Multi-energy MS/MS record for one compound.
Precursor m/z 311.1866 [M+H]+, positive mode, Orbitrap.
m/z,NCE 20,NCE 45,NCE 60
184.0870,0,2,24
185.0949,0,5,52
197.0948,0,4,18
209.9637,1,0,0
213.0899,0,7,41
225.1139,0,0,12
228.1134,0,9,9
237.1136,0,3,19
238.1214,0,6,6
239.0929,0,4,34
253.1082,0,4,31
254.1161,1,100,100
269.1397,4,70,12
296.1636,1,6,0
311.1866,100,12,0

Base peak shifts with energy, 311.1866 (C18H23N4O+) first, then 254.1161 (C14H14N4O+) at the top of the ramp.
- Which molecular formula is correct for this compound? C18H22N4O
- Inferred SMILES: COc1ccccc1-c1c(C)nn2c(NC(C)C)cc(C)nc12
